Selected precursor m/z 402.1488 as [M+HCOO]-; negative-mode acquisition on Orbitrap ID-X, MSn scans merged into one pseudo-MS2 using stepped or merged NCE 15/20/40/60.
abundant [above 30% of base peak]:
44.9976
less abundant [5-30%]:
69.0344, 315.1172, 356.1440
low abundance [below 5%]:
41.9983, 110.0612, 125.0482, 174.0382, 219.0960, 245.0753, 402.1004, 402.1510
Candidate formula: C19H23N3O2S
Major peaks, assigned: 356.1440 C19H22N3O2S-; 315.1172 C17H19N2O2S-; 245.0753 C13H13N2OS-; 174.0382 C10H8NS-; 125.0482 C6H7NO2-
Proposed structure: Cc1noc(C)c1CC(=O)NCC(c1csc2ccccc12)N(C)C
